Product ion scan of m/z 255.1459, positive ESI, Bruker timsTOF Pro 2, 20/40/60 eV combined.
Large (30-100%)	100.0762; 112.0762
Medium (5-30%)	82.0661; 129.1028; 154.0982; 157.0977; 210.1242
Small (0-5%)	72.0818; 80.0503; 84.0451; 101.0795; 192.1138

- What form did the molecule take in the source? [M+H]+
- What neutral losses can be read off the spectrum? CH3NO (formamide (or NH3 + CO)) to 210.1242
- Assigned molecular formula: C11H18N4O3
- Inferred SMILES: CCc1nc(CN2CCOC(C)C2C(N)=O)no1
